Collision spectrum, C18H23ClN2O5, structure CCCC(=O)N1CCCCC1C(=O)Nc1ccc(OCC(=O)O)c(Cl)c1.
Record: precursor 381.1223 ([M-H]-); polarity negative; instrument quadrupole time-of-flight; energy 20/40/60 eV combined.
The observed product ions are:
BIG PEAKS [above 30% of base peak]	167.986, 322.110, 323.118, 381.124
MID-SIZE PEAKS [5-30%]	311.082, 337.134
SMALL PEAKS [below 5%]	132.009, 140.999, 231.114, 252.068, 253.076, 280.111, 301.156
CCS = 196.0
